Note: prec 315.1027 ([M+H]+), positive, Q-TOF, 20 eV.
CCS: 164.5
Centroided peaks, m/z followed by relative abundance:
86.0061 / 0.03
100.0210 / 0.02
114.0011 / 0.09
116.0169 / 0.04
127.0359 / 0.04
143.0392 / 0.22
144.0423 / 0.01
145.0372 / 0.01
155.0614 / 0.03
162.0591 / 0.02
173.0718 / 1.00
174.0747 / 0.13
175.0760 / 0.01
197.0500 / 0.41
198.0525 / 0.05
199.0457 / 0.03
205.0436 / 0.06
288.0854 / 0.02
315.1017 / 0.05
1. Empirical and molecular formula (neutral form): C14H14N6OS
2. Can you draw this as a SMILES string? N#Cc1ccccc1NC(=O)CCSc1nnnn1C1CC1
